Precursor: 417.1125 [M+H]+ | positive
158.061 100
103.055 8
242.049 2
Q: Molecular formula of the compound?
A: C20H20N2O6S
Q: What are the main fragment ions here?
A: 158.061 C10H8NO+
Q: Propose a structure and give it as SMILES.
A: COc1ccc(C(=O)OCc2ncc(-c3ccccc3)o2)cc1S(=O)(=O)N(C)C
Q: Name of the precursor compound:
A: (5-phenyl-1,3-oxazol-2-yl)methyl 3-(dimethylsulfamoyl)-4-methoxybenzoate
Q: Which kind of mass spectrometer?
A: Bruker timsTOF Pro 2
Q: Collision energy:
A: 20 eV
Q: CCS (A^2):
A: 208.6
